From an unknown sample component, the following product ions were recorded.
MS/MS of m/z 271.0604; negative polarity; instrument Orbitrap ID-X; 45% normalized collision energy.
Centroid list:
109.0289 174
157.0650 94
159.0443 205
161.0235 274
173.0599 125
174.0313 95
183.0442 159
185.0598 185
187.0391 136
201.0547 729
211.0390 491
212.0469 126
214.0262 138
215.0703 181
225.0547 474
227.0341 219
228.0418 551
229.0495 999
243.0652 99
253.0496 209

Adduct [M-H]- -> M = 271.0604 + 1.0073 = 272.0677 Da
Searched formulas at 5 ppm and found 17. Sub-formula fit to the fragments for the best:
C9H13N4O4P +0.9 ppm, 83%
C13H14F2O2S -2.1 ppm, 97%
C8H9FN6O4 +2.7 ppm, 83%
C15H12O5 -2.9 ppm, 100%
C7H14ClFN4O4 -4.0 ppm, 93%
Tie-break: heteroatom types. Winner C15H12O5 (-2.9 ppm, RDBE 10); runner-up C13H14F2O2S needs more element kinds.
The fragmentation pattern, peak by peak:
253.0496 C15H9O4-, loss of water (H2O)
229.0495 C13H9O4-, loss of C2H2O
228.0418 C13H8O4-, loss of C2H3O
227.0341 C13H7O4-, loss of C2H4O
225.0547 C14H9O3-, loss of CH2O2
211.0390 C13H7O3-, loss of C2H4O2
201.0547 C12H9O3-, loss of C3H2O2
185.0598 C12H9O2-, loss of C3H2O3
161.0235 C9H5O3-, loss of C6H6O2
Parts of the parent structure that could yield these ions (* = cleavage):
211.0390 *Cc1cc(O)c(O)cc1-c1ccc(O)cc1*
201.0547 *c1cc(O)ccc1-c1cc(O)c(O)cc1*
The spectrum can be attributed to Protosappanin A, C15H12O5, c12cc(O)ccc1-c1cc(O)c(O)cc1CC(=O)CO2.
